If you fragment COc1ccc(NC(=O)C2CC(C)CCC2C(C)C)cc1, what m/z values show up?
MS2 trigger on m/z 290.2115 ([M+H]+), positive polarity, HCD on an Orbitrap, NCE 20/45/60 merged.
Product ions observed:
m/z 290.2119/100;83.0853/58;55.0541/34;124.0755/21;57.0697/15;69.0697/13;97.1010/8;81.0696/3;93.0571/3;41.0386/2;92.0493/2
